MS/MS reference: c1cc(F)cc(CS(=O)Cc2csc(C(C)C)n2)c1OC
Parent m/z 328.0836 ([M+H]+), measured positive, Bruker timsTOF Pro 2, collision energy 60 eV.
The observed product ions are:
high (30-100%): 109.0453 [C7H6F+]
mid (5-30%): 70.9953 / 83.0296 [C5H4F+] / 126.0377 [C6H8NS+] / 141.0612 [C7H11NS+]
low (0-5%): 89.0390 [C7H5+] / 111.0605 [C7H8F+] / 139.0555 [C8H8FO+]
